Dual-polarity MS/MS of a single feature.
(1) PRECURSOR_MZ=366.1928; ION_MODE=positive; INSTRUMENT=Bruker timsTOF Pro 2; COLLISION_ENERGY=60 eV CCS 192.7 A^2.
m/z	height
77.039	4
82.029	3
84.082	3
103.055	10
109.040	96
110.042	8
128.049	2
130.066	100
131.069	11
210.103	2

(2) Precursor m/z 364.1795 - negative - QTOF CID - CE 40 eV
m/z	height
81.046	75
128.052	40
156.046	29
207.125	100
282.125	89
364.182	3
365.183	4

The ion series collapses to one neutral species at 365.1855 from 366.1928 as [M+H]+, 365.1868 from 364.1795 as [M-H]-.
Best-fit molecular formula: C20H23N5O2. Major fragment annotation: from the [M+H]+ precursor, 130.066 C9H8N+, 109.040 C5H5N2O+, 84.082 C5H10N+, 77.039 C6H5+. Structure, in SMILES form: Cn1cc(C(=O)NC2CCN(C(=O)Cc3c[nH]c4ccccc34)CC2)cn1.
